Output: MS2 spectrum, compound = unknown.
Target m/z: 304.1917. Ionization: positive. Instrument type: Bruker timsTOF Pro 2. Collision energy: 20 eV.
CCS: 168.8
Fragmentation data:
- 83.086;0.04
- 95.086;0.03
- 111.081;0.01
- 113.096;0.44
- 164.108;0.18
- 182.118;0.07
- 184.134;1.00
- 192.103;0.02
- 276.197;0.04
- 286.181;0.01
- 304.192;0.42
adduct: [M+H]+
formula: C18H25NO3
smiles: Cc1ccc2c(c1)CN(C(=O)C1OCCC1C(C)C)CCO2
